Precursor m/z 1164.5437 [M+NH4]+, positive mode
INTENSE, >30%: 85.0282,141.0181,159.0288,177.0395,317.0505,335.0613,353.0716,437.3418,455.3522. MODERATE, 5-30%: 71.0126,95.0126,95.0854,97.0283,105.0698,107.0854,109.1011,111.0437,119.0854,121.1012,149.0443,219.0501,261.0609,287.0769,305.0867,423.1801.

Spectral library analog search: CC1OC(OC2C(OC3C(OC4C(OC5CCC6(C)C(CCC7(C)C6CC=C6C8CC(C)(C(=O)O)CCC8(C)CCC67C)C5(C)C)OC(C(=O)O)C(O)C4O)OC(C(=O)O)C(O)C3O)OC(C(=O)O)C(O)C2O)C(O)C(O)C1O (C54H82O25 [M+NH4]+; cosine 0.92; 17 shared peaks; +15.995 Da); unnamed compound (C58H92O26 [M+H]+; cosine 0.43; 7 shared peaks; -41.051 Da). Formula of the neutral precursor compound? C54H82O26. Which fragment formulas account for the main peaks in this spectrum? 455.3522 C30H47O3+, 437.3418 C30H45O2+, 97.0283 C5H5O2+, 95.0126 C5H3O2+, 85.0282 C4H5O2+. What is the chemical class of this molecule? Lipids and lipid-like molecules > Prenol lipids > Terpene glycosides. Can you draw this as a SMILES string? CC1OC(OC2C(OC3C(OC4C(OC5CCC6(C)C(CCC7(C)C6CC=C6C8CC(C)(C(=O)O)CCC8(C)CCC67C)C5(C)CO)OC(C(=O)O)C(O)C4O)OC(C(=O)O)C(O)C3O)OC(C(=O)O)C(O)C2O)C(O)C(O)C1O. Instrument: Orbitrap ID-X, MSn scans merged into one pseudo-MS2. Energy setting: stepped or merged NCE 15/20/40/60.
